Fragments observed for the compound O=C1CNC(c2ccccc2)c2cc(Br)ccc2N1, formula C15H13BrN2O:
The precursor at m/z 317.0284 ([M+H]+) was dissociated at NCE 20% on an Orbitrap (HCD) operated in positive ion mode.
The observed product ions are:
91.0538 = 75 C7H7+, 108.0802 = 5 C7H10N+, 209.9547 = 13 C8H5BrNO+, 260.0067 = 100 C13H11BrN+, 300.0016 = 4 C15H11BrNO+, 317.0275 = 30 C15H14BrN2O+
